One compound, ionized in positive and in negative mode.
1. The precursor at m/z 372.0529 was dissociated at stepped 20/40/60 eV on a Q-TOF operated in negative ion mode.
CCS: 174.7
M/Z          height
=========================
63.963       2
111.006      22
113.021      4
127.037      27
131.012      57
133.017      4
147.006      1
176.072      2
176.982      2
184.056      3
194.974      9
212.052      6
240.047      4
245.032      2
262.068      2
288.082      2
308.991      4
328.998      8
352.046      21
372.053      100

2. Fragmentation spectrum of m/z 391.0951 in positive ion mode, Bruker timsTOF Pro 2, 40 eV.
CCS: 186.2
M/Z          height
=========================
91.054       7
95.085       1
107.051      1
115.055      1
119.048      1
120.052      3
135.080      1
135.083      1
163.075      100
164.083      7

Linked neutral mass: 373.0602 from 372.0529 as [M-H]-; 373.0613 from 391.0951 as [M+NH4]+
Question: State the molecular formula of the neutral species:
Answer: C16H14F3NO4S
Question: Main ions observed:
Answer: from the [M+NH4]+ precursor, 164.083 C10H12O2+; 163.075 C10H11O2+; 91.054 C7H7+
Question: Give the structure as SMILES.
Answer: Fc1c(F)ccc(S(=O)(=O)NC(C)c2ccc3c(c2)OCCO3)c1F
